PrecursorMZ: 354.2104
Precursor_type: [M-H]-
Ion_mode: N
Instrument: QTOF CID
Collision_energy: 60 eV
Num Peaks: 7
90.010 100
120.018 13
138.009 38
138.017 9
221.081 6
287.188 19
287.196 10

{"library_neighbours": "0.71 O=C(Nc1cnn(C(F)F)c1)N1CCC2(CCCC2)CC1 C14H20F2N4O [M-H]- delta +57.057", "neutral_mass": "355.2184", "candidate_formulas": "C17H27F2N5O (-1.9 ppm), C12H33N7OS2 (-3.2 ppm), C15H29N7OS (+6.3 ppm); 30 CHNOPSFCl formulas within 10 ppm", "formula": "C17H27F2N5O", "fragments": "287.188 C16H23N4O-, 138.009 C5HFN3O-, 120.018 C5H2N3O-, 90.010 C4N3-", "name": "N-[1-(difluoromethyl)-1H-pyrazol-4-yl]-3-[(4-methylpiperidin-1-yl)methyl]piperidine-1-carboxamide", "smiles": "CC1CCN(CC2CCCN(C(=O)Nc3cnn(C(F)F)c3)C2)CC1"}
